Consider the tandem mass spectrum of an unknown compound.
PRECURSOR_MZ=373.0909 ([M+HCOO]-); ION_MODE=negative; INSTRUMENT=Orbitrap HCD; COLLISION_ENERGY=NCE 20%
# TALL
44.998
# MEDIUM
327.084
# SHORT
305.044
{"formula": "C14H20N2O3S2", "smiles": "O=C(NCC1CCN(S(=O)(=O)C2CC2)CC1)c1ccsc1"}
